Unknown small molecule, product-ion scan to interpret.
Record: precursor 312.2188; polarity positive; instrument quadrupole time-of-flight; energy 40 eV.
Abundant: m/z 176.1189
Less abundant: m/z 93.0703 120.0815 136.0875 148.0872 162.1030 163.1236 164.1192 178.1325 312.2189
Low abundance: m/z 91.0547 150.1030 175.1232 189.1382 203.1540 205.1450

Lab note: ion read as [M+H]+, so M = 312.2188 - 1.0073 = 311.2115 Da.
Candidate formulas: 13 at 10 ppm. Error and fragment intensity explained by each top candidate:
C18H25N5 +1.7 ppm, 97%
C15H26FN5O -2.0 ppm, 97%
C17H30ClN3 -4.2 ppm, 39%
C17H29NO4 +6.0 ppm, 25%
C15H29N5S -9.1 ppm, 97%
Tie-break: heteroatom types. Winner C18H25N5 (+1.7 ppm, RDBE 9); runner-up C15H29N5S needs more element kinds.
Candidate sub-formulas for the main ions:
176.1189 C10H14N3+, loss of C8H12N2
164.1192 C9H14N3+, loss of C9H12N2
163.1236 C10H15N2+, loss of C8H11N3
148.0872 C8H10N3+, loss of C10H16N2
120.0815 C8H10N+, loss of C10H16N4
Which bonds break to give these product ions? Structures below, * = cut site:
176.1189 *CCCC(C*)c1nnc2n1CCC2
120.0815 *Cc1ccc(CC)cn1
Verdict: 5-ethyl-2-[(3-{5H,6H,7H-pyrrolo[2,1-c][1,2,4]triazol-3-yl}piperidin-1-yl)methyl]pyridine, formula C18H25N5, SMILES CCc1ccc(CN2CCCC(c3nnc4n3CCC4)C2)nc1.
